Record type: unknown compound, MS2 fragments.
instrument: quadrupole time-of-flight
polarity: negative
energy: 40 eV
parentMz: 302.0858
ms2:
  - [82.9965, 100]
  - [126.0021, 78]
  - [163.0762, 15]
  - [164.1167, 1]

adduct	[M-H]-
formula	C16H17NO3S
smiles	c1csc(C(=O)NCC(Cc2ccccc2C)C(=O)O)c1
